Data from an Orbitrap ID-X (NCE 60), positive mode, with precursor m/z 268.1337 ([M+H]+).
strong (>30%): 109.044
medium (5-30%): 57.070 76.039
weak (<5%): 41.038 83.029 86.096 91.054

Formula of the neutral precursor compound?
C14H18FNO3
Motif-indicating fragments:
109.044 = fluorobenzyl; 57.070 = butyl cation
Suggested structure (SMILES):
CCC(C)N(CC(=O)O)C(=O)Cc1ccccc1F
